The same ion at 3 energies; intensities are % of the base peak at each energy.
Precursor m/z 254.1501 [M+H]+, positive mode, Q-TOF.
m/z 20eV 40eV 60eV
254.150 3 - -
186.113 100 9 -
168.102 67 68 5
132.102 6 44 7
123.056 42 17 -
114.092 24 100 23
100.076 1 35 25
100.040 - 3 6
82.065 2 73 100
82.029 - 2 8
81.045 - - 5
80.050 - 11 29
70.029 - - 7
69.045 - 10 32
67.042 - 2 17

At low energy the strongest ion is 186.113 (C9H16NO3+), but at high energy 82.065 (C5H8N+) outgrows it.
1. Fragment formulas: 186.113 C9H16NO3+, 168.102 C9H14NO2+, 132.102 C6H14NO2+, 123.056 C6H7N2O+, 114.092 C6H12NO+, 100.076 C5H10NO+, 82.065 C5H8N+, 80.050 C5H6N+
2. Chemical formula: C12H19N3O3
3. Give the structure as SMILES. COC1CC(CO)N(C(=O)CCn2cccn2)C1
